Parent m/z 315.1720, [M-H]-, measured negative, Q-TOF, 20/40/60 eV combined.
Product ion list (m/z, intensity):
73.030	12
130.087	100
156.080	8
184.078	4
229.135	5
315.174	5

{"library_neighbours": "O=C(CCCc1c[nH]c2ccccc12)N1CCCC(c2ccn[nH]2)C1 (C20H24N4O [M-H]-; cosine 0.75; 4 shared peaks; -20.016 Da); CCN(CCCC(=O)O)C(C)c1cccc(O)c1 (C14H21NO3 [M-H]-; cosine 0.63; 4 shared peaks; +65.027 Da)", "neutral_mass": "316.1787", "formula": "C18H24N2O3", "fragments": "229.135 C14H17N2O-, 130.087 C6H12NO2-, 73.030 C3H5O2-", "smiles": "CCc1cccc2c(CC(=O)N(CC)CC(C)C(=O)O)c[nH]c12", "name": "3-[N-ethyl-2-(7-ethyl-1H-indol-3-yl)acetamido]-2-methylpropanoic acid"}
